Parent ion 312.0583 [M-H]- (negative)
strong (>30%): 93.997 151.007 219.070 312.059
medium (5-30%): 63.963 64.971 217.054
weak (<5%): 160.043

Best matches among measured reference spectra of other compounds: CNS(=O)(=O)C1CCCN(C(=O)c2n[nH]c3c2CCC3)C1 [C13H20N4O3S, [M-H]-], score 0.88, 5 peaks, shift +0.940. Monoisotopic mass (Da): 313.0652. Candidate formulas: C13H16ClN3O2S (+1.3 ppm), C8H17Cl2N7S (+4.0 ppm), C7H16F4N3O2PS (+6.0 ppm), C9H20N3O3PS2 (-8.9 ppm), C10H11F4N3O4 (-9.6 ppm); 63 CHNOPSFCl formulas within 10 ppm. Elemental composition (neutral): C13H16ClN3O2S. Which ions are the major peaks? 219.070 C12H12ClN2-; 217.054 C12H10ClN2-; 151.007 C7H4ClN2-; 93.997 CH4NO2S-; 64.971 HO2S-; 63.963 O2S-. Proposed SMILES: c1(Cl)ccc(N2CCCC2CS(=O)(=O)NC)c(C#N)c1. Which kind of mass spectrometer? Bruker timsTOF Pro 2. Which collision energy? stepped 20/40/60 eV. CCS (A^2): 170.1.
